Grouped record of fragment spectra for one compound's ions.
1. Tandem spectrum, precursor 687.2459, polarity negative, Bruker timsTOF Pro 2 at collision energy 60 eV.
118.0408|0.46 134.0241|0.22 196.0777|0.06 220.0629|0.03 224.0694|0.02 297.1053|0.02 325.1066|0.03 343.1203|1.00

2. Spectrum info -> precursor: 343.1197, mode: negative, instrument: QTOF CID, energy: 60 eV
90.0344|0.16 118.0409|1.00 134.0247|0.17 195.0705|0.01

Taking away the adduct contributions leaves 344.1266 from 687.2459 as [2M-H]-, 344.1270 from 343.1197 as [M-H]-.
Formula: C20H16N4O2
Fragments: from the [2M-H]- precursor, 343.1203 C20H15N4O2-; 196.0777 C13H10NO-; 134.0241 C7H4NO2-; 118.0408 C6H4N3-
Smiles: O=C(Nc1ccccc1O)c1ccc(Cn2nnc3ccccc32)cc1
Name: 4-[(1H-1,2,3-benzotriazol-1-yl)methyl]-N-(2-hydroxyphenyl)benzamide
